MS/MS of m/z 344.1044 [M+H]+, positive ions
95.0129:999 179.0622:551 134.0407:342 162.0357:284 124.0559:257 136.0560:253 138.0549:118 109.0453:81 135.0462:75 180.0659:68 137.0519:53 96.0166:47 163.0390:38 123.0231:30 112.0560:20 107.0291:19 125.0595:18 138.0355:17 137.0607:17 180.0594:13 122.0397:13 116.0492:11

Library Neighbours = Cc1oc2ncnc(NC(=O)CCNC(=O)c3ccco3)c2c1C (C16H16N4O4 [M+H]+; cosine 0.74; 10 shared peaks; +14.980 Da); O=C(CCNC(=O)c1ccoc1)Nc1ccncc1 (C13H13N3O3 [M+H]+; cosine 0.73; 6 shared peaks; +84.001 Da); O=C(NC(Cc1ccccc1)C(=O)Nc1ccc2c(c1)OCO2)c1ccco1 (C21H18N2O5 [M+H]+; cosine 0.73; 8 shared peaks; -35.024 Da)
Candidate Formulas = C17H14FN3O4 (+0.8 ppm), C18H10FN7 (-3.1 ppm), C11H23Cl2N5OS (-8.5 ppm); 82 CHNOPSFCl formulas within 10 ppm
Formula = C17H14FN3O4
Fragments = 179.0622 C9H8FN2O+, 162.0357 C9H5FNO+, 138.0549 C7H8NO2+, 136.0560 C8H7FN+, 134.0407 C8H5FN+, 109.0453 C7H6F+, 95.0129 C5H3O2+
Name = N-[3-(2-fluorophenyl)-1,2-oxazol-5-yl]-2-[(furan-3-yl)formamido]propanamide
Smiles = CC(NC(=O)c1ccoc1)C(=O)Nc1cc(-c2ccccc2F)no1
Instrument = Bruker timsTOF Pro 2
Collision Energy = 40 eV
Ccs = 181.1
